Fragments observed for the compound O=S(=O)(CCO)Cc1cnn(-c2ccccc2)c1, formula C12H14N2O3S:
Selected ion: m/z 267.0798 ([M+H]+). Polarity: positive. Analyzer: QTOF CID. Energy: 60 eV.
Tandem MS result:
dominant: 130.0656 | intermediate: 77.0388 81.0445 103.0544 128.0494 157.0766 | minor: 104.0497 117.0578 140.0503 156.0685
